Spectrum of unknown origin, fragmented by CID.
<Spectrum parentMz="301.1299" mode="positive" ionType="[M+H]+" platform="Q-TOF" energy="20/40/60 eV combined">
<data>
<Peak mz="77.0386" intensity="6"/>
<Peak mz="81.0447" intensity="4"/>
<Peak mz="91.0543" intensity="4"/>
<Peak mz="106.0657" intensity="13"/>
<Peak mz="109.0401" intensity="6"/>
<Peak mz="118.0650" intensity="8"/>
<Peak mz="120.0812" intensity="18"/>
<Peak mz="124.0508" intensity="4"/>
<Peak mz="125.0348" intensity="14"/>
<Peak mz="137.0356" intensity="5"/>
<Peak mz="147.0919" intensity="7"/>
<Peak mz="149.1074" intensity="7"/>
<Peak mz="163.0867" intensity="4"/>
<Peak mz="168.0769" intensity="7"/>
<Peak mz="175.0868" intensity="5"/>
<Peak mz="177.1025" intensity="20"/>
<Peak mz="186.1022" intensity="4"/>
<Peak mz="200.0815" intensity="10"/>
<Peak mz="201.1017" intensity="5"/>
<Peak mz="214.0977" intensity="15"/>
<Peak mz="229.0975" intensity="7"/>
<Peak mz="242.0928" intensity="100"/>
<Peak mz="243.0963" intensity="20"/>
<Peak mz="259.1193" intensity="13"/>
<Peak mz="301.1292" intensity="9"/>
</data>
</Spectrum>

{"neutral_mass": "300.1222", "precursor_ion": "C15H17N4O3+", "fragments": "259.1193 C13H15N4O2+; 242.0928 C13H12N3O2+; 177.1025 C10H13N2O+; 168.0769 C7H10N3O2+; 125.0348 C5H5N2O2+; 120.0812 C8H10N+; 118.0650 C8H8N+; 106.0657 C7H8N+", "diagnostic_ions": "77.0386 = phenyl", "formula": "C15H16N4O3", "rdbe": "10", "groups": "amide; lactam; benzene ring; piperazine", "smiles": "C(=O)(Cc1nnc(C)o1)N1CCN(c2ccccc2)C(=O)C1"}
